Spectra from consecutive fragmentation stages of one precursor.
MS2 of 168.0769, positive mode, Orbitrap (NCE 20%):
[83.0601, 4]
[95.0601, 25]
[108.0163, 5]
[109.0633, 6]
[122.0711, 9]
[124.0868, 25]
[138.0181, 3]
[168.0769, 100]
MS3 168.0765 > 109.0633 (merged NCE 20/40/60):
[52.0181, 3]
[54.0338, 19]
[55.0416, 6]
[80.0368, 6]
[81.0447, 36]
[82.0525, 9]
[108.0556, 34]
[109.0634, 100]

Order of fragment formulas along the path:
C7H10N3O2+ -(C2H3O2)-> C5H7N3+
ADDUCT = [M+H]+
FORMULA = C7H9N3O2
SMILES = CN(CC(=O)O)c1cnccn1
